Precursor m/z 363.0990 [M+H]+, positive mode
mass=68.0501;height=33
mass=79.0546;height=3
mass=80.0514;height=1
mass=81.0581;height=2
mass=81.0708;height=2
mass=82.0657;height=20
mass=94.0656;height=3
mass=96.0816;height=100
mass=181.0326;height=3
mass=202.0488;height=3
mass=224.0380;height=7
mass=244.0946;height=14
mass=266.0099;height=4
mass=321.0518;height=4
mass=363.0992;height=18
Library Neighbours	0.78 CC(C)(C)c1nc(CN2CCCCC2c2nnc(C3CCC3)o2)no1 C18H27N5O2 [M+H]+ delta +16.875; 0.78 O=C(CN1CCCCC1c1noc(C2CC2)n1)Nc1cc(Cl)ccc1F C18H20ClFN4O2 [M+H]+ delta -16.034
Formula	C15H17F3N2O3S
Smiles	c1cc(S(=O)(=O)N(CC=C)C2CC2)ccc1C(=O)NCC(F)(F)F
Name	4-[cyclopropyl(prop-2-en-1-yl)sulfamoyl]-N-(2,2,2-trifluoroethyl)benzamide
Instrument	Bruker timsTOF Pro 2
Collision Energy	20 eV
Ccs	180.4
